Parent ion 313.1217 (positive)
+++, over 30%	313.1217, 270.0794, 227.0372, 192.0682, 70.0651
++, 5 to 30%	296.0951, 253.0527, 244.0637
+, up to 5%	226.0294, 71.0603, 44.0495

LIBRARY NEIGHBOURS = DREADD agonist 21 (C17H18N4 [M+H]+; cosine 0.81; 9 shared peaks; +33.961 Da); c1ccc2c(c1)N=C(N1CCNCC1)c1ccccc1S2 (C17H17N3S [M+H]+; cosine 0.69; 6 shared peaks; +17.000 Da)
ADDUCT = [M+H]+
NEUTRAL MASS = 312.1142
FORMULA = C17H17ClN4
NEUTRAL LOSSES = H3N (ammonia) to 296.0951
RDBE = 11
CLASS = Benzodiazepines / Dibenzodiazepines
GROUPS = secondary amine; aniline nitrogen; benzene ring; piperazine; aryl chloride
SMILES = Clc1ccc2c(c1)N=C(N1CCNCC1)c1ccccc1N2
NAME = N-Desmethylclozapine
INSTRUMENT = Orbitrap ID-X
COLLISION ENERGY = stepped or merged NCE 20/45/60
